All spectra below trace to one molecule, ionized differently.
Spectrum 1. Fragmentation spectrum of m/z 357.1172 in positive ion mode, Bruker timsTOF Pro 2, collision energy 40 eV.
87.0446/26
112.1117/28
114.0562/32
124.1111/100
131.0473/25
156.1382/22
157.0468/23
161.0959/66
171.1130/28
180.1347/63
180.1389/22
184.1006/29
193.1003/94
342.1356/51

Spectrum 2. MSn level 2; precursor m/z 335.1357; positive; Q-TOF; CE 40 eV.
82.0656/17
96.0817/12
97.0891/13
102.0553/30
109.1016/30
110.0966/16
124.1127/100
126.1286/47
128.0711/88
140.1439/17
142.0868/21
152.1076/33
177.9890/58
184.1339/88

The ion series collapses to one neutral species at 334.1280 from 357.1172 as [M+Na]+; 334.1284 from 335.1357 as [M+H]+.
{"formula": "C13H20F2N4O2S", "fragments": "from the [M+Na]+ precursor, 180.1347 C9H19NNaO+; 171.1130 C8H15N2O2+; 131.0473 C7H8NaO+; 124.1111 C8H14N+; 112.1117 C7H14N+", "smiles": "CCCC1(COC)CCCN1C(=O)Nc1nnc(C(F)F)s1"}
